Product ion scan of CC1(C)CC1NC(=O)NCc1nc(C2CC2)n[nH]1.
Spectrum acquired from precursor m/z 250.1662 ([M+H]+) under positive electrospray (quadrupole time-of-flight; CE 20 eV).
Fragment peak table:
abundant (over 30%) at m/z 122.0716	139.0983	165.0774.
less abundant (5 to 30%) at m/z 86.0970.
low abundance (up to 5%) at m/z 250.1664.
Collision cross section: 163.5
